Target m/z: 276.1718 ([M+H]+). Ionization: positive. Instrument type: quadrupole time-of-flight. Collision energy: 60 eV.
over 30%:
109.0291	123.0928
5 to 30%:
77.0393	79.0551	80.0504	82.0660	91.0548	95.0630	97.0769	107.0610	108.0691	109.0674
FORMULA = C15H21N3O2
NAME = N-[1-(1,3-dimethyl-1H-pyrazol-4-yl)ethyl]-3-(propan-2-yl)furan-2-carboxamide
SMILES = Cc1nn(C)cc1C(C)NC(=O)c1occc1C(C)C
